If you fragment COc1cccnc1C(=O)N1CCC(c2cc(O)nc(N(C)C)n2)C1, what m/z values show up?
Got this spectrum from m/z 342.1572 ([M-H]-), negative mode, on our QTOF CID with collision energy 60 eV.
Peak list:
| m/z | rel. int. | ion |
|---|---|---|
| 205.110 | 100 | C10H13N4O- |
| 203.092 | 8 |  |
| 191.093 | 10 | C9H11N4O- |
| 190.085 | 3 | C11H12NO2- |
| 189.078 | 11 | C9H9N4O- |
| 178.098 | 33 | C9H12N3O- |
| 177.092 | 3 |  |
| 164.087 | 4 |  |
| 164.082 | 23 | C8H10N3O- |
| 162.066 | 8 | C8H8N3O- |
| 137.036 | 4 | C6H5N2O2- |
| 119.024 | 14 | C6H3N2O- |
| 94.030 | 28 | C5H4NO- |
| 93.023 | 8 |  |
| 92.051 | 10 | C6H6N- |
| 66.035 | 3 | C4H4N- |
